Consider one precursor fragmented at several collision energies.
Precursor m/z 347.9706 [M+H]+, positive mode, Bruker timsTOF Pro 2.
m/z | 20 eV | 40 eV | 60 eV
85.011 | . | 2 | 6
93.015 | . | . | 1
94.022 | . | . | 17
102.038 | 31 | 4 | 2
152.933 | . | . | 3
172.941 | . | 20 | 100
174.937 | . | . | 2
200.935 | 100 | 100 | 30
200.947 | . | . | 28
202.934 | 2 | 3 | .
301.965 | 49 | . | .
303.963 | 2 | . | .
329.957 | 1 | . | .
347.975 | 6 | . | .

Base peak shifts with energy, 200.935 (C7H3BrFO+) first, then 172.941 (C6H3BrF+) at the top of the ramp.
- Which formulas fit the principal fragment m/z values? 301.965 C11H10BrFNOS+; 200.935 C7H3BrFO+; 172.941 C6H3BrF+; 102.038 C4H8NS+; 94.022 C6H3F+
- What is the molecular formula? C12H11BrFNO3S
- Which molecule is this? 3-(4-bromo-3-fluorobenzamido)thiolane-3-carboxylic acid
- Annotation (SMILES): O=C(NC1(C(=O)O)CCSC1)c1ccc(Br)c(F)c1
